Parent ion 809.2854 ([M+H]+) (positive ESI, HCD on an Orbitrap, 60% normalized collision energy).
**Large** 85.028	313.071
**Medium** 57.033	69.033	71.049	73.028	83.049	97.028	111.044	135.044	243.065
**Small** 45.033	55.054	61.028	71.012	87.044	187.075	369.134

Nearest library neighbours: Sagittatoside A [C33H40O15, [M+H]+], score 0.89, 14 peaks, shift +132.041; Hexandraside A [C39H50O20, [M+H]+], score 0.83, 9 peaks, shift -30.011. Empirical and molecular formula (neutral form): C38H48O19. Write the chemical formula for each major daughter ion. 85.028 C4H5O2+; 73.028 C3H5O2+; 57.033 C3H5O+. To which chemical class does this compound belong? Phenylpropanoids and polyketides > Flavonoids > Flavonoid glycosides. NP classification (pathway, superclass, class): Shikimates and Phenylpropanoids > Flavonoids. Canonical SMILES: COc1ccc(-c2oc3c(CC=C(C)C)c(OC4OC(CO)C(O)C(O)C4O)cc(O)c3c(=O)c2OC2OC(C)C(O)C(O)C2OC2OCC(O)C(O)C2O)cc1. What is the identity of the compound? Epimedin B.
